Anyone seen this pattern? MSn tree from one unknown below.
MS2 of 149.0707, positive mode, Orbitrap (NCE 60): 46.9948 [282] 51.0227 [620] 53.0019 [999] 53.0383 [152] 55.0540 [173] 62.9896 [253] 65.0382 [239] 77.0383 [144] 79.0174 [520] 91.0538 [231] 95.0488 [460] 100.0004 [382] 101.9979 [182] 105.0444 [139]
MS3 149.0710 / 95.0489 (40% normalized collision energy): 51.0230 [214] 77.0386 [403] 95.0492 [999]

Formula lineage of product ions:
C8H9N2O+, minus C2H2N2 gives C6H7O+
Which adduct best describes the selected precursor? [M+H-H2O]+
Which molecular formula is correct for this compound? C8H10N2O2
Candidate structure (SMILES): O=C(O)c1cc2n(n1)CCCC2
